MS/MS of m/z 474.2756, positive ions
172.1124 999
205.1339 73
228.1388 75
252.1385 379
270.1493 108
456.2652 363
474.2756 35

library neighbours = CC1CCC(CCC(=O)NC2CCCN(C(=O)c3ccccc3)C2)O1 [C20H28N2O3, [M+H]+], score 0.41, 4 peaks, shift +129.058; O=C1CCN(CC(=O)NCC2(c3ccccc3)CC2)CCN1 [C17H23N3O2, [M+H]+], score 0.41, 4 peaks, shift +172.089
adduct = [M+H]+
formula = C29H35N3O3
groups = amide; lactam; benzene ring; indole
smiles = CCc1cccc2c3c([nH]c12)C(CC)(CC(=O)NCC1CC(=O)N(Cc2ccccc2)C1)OCC3
instrument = Orbitrap ID-X
collision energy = 20% (normalized)
